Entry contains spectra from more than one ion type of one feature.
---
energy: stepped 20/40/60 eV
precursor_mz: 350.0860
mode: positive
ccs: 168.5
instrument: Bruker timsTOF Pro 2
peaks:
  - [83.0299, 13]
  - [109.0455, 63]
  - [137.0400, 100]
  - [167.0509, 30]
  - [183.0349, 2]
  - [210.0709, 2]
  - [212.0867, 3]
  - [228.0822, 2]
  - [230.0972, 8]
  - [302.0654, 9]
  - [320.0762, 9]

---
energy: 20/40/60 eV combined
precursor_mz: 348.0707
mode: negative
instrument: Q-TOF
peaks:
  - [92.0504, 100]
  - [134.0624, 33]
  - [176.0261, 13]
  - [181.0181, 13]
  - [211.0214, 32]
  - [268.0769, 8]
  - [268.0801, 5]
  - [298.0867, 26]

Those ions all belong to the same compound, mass 349.0787 from 350.0860 as [M+H]+; 349.0780 from 348.0707 as [M-H]-.
1. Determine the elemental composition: C17H16FNO4S
2. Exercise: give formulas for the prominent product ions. from the [M+H]+ precursor, 320.0762 C16H15FNO3S+; 167.0509 C9H8FO2+; 137.0400 C8H6FO+; 109.0455 C7H6F+; 83.0299 C5H4F+
3. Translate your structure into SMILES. c1ccccc1NC(=O)CS(=O)Cc1cc(F)cc2c1OCOC2
